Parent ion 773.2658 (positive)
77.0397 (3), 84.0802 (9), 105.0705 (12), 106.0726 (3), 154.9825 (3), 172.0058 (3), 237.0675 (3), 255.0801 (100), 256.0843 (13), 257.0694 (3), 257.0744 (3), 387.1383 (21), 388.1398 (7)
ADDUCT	[2M+H]+
FORMULA	C20H22N2O4S
DIAGNOSTIC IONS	84.0802 = tetrahydropyridinium (piperidine type), 77.0397 = phenyl
RDBE	11
GROUPS	carboxylic acid; amide; benzene ring; piperidine; thiophene
SMILES	O=C(O)c1ccc(C(=O)NC2CCN(C(=O)CCc3ccccc3)CC2)s1
NAME	5-{[1-(3-phenylpropanoyl)piperidin-4-yl]carbamoyl}thiophene-2-carboxylic acid
INSTRUMENT	Bruker timsTOF Pro 2
COLLISION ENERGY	60 eV
CCS	276.9
